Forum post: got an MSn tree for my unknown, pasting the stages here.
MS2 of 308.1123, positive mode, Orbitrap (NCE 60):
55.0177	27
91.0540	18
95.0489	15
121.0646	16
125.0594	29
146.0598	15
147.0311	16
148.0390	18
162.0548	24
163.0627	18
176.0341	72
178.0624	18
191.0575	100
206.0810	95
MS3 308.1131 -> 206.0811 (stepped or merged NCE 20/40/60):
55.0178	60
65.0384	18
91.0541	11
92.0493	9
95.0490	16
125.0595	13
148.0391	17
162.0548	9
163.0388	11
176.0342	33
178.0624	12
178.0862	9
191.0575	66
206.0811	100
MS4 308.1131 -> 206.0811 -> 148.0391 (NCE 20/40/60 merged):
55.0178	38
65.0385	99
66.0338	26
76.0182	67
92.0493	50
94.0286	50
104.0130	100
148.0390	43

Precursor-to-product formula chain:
C15H18NO6+ -(C4H6O3)-> C11H12NO3+ -(C3H6O)-> C8H6NO2+
Adduct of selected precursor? [M+H]+
Which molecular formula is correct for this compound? C15H17NO6
Structure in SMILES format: CCOC(=O)c1cc(-c2c(OC)cc(OC)cc2OC)no1
